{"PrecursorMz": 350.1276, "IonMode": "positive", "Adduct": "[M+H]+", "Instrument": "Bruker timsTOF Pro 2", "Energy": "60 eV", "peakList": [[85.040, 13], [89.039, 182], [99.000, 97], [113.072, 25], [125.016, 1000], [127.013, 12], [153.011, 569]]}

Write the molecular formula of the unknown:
C17H20ClN3O3
Detected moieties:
amide; benzene ring; pyrazole; aryl chloride
Write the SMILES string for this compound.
CCn1cc(OC2COCC2NC(=O)c2cccc(C)c2Cl)cn1
Which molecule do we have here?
2-chloro-N-[(3S,4S)-4-[(1-ethyl-1H-pyrazol-4-yl)oxy]oxolan-3-yl]-3-methylbenzamide
